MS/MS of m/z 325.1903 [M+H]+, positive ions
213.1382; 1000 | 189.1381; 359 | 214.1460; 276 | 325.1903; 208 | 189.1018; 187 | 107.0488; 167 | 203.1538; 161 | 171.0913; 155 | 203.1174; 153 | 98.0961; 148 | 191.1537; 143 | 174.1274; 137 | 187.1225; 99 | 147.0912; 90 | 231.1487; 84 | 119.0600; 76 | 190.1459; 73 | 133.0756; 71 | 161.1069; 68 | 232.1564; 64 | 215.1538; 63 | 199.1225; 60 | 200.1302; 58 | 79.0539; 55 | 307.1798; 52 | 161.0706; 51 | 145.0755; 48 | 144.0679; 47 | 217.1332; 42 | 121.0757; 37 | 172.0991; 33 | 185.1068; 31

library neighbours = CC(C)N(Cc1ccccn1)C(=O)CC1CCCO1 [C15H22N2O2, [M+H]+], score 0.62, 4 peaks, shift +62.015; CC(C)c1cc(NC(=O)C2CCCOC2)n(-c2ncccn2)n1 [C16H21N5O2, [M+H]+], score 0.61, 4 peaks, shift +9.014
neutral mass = 324.1838
candidate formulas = C10H22F2N8O2 (-1.1 ppm), C15H24F4N2O (+1.7 ppm), C20H24N2O2 (-2.3 ppm), C11H26FN6O2P (-2.7 ppm), C13H29N2O5P (+5.0 ppm); 13 CHNOPSFCl formulas within 5 ppm
formula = C20H24N2O2
groups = amide, aniline nitrogen, benzene ring, piperidine
smiles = CC1CCN(c2ccccc2NC(=O)COc2ccccc2)CC1
instrument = Orbitrap ID-X
collision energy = 45% (normalized)
